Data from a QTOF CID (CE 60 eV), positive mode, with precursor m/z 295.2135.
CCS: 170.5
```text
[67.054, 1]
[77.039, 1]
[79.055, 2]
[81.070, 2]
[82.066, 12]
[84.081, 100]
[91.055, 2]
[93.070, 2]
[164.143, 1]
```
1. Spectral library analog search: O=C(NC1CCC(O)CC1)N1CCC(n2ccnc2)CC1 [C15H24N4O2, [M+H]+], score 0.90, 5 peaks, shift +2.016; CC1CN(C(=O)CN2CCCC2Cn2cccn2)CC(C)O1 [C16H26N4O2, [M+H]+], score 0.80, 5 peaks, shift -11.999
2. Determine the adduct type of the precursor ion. [M+H]+
3. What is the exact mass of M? 294.2056
4. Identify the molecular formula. C15H26N4O2
5. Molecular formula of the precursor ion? C15H27N4O2+
6. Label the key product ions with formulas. 84.081 C5H10N+, 82.066 C5H8N+
7. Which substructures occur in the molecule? alcohol; tertiary amine; pyrrolidine
8. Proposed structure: CN(C)c1noc(CN2CCCC2C2CCCCC2O)n1
9. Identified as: 2-(1-{[3-(dimethylamino)-1,2,4-oxadiazol-5-yl]methyl}pyrrolidin-2-yl)cyclohexan-1-ol
